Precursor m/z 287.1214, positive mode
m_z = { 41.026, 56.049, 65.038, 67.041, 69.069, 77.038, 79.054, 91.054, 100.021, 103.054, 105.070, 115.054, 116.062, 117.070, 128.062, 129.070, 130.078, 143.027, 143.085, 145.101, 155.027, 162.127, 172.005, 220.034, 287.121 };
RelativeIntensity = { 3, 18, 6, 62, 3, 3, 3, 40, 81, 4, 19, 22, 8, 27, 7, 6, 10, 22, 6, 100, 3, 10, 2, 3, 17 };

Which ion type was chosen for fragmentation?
[M+H-H2O]+
Anyone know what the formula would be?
C16H20N2O2S
Which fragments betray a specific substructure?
91.054 = benzyl/tropylium
SMILES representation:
c1ccccc1CCC(C)(O)CNC(=O)Nc1cccs1
Which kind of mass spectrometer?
Orbitrap ID-X, MSn scans merged into one pseudo-MS2
Collision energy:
NCE 20/30/40/60 merged
